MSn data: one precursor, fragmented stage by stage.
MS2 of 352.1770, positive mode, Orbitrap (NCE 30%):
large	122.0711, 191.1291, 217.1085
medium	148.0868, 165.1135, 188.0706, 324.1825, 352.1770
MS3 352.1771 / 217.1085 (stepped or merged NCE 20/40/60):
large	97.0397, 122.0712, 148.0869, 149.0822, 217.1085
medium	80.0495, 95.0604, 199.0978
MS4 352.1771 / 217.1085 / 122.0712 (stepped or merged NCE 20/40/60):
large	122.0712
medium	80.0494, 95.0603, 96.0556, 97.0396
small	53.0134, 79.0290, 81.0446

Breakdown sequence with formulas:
C19H22N5O2+, minus C8H9NO gives C11H13N4O+, minus C5H5NO gives C6H8N3+
{"adduct": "[M+H]+", "formula": "C19H21N5O2", "smiles": "Cc1cccc(N2C(=O)CC(N3CCN(c4ncccn4)CC3)C2=O)c1", "name": "1-(3-methylphenyl)-3-[4-(2-pyrimidinyl)-1-piperazinyl]-2,5-pyrrolidinedione"}
